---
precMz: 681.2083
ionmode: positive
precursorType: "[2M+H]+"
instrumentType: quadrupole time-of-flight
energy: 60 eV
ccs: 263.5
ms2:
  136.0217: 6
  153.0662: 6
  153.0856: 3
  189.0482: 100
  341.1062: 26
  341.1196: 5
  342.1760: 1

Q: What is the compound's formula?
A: C17H16N4O2S
Q: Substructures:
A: amide, pyridine, thiazole
Q: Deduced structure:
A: Cc1cc(C(=O)NC(C)c2nc(-c3cccnc3)cs2)cc(O)n1
